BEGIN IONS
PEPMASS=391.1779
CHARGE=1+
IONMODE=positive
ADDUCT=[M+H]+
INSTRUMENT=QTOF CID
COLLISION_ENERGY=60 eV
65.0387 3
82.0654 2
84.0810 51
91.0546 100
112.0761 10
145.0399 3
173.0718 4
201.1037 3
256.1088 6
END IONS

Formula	C22H22N4O3
Smiles	NC(=O)c1ccc(-c2noc(C3CCCN(C(=O)Cc4ccccc4)C3)n2)cc1
